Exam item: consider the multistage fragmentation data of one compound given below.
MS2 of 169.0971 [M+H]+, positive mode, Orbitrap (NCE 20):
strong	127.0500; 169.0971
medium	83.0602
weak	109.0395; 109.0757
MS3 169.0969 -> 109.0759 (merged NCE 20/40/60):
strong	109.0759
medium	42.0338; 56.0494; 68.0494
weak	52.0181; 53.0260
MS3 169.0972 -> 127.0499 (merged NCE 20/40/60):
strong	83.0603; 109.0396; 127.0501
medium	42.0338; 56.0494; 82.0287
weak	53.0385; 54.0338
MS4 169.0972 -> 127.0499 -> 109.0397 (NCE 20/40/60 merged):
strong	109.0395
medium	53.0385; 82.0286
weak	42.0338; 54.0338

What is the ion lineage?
C8H13N2O2+ -(C2H4O2)-> C6H9N2+
C8H13N2O2+ -(C3H6)-> C5H7N2O2+ -(H2O)-> C5H5N2O+
Formula	C8H12N2O2
Smiles	CC(C)c1nn(C)cc1C(=O)O
